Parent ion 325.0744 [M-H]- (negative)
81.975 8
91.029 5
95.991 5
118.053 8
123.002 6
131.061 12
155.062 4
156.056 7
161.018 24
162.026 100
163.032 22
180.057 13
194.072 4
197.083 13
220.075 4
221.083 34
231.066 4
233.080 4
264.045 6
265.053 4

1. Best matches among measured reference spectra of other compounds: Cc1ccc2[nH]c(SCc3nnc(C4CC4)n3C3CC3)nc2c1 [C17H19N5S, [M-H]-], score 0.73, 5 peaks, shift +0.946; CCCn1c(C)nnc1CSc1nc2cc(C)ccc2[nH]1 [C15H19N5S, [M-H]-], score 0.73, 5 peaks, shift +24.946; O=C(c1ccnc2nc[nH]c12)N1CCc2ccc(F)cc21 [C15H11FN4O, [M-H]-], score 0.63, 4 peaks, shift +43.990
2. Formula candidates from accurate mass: C10H19ClN4O4S (+0.4 ppm), C14H13F3N4S (+1.1 ppm), C13H12F2N4O4 (-3.0 ppm), C16H14N4O2S (-6.3 ppm), C9H16F2N6OS2 (+6.7 ppm); 79 CHNOPSFCl formulas within 10 ppm
3. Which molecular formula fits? C14H13F3N4S
4. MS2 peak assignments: 265.053 C14H9N4S-; 162.026 C8H6N2S-; 161.018 C8H5N2S-; 131.061 C8H7N2-; 123.002 C5H3N2S-; 118.053 C7H6N2-; 95.991 C4H2NS-; 91.029 C5H3N2-
5. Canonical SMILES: Cc1ccc2[nH]c(SCc3nccn3CC(F)(F)F)nc2c1
6. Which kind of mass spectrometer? Bruker timsTOF Pro 2
7. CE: 60 eV
8. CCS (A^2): 178.2
